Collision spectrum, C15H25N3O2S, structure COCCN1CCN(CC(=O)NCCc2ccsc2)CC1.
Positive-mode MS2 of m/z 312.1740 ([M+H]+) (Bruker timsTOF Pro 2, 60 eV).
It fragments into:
68.049 (0.03) <C4H6N+>
70.065 (0.17) <C4H8N+>
82.065 (0.13) <C5H8N+>
83.060 (0.18) <C4H7N2+>
84.081 (0.03) <C5H10N+>
97.076 (0.50) <C5H9N2+>
98.084 (1.00) <C5H10N2+>
100.076 (0.04) <C5H10NO+>
111.026 (0.07) <C6H7S+>
111.091 (0.02) <C6H11N2+>
112.099 (0.05) <C6H12N2+>
114.092 (0.13) <C6H12NO+>
142.110 (0.06) <C7H14N2O+>
Collision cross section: 170.7
